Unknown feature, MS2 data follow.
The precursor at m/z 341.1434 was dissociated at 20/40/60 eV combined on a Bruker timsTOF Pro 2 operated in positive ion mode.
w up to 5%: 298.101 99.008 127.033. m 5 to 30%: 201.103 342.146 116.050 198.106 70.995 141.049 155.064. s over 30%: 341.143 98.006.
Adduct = [M+H]+
Precursor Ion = C18H21N4OS+
Formula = C18H20N4OS
Rdbe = 11
Smiles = C1CCN(C(=O)Cc2ccc(C#N)cc2)CCN1Cc1cscn1
